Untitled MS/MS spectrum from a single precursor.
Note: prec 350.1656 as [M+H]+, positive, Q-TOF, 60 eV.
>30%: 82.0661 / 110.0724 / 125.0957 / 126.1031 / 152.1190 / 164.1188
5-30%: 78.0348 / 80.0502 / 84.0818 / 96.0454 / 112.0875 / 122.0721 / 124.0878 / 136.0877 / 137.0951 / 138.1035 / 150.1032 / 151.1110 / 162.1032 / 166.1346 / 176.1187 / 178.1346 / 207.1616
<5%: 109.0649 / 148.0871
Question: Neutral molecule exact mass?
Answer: 349.1572
Question: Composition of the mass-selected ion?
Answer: C16H24N5O2S+
Question: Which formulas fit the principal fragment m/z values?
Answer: 164.1188 C9H14N3+, 152.1190 C8H14N3+, 126.1031 C6H12N3+, 110.0724 C5H8N3+, 82.0661 C5H8N+
Question: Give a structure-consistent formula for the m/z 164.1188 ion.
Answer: C9H14N3+
Question: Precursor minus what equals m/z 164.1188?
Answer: C7H10N2O2S
Question: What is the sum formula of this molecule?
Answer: C16H23N5O2S
Question: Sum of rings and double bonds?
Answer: 8
Question: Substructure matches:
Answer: sulfonamide, pyridine, piperidine
Question: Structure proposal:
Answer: c1ccncc1S(=O)(=O)N1CCC(Cc2n[nH]c(C(C)C)n2)CC1
